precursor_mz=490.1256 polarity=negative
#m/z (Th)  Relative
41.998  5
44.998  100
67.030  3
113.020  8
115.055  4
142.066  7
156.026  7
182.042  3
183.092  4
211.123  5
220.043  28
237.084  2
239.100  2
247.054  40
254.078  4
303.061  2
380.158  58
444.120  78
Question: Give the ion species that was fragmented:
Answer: [M+HCOO]-
Question: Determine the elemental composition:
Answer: C22H21F2N3O3S
Question: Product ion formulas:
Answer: 444.120 C22H20F2N3O3S-; 380.158 C22H20F2N3O-; 156.026 C7H4F2NO-
Question: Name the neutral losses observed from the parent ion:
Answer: CH2O2 (formic acid from the adduct) to 444.120
Question: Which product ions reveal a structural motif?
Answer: 41.998 = cyanate
Question: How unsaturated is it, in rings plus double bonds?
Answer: 13
Question: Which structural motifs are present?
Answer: amide, sulfonamide, benzene ring, aryl fluoride
Question: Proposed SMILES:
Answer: CC1=C(c2ccccc2)S(=O)(=O)N=C1N1CCCN(C(=O)c2cc(F)cc(F)c2)CC1
Question: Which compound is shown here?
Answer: (3,5-DIFLUOROPHENYL)[4-(4-METHYL-1,1-DIOXIDO-5-PHENYL-3-ISOTHIAZOLYL)-1,4-DIAZEPAN-1-YL]METHANONE
Question: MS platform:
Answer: Orbitrap ID-X
Question: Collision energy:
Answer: NCE 15/20/60 merged
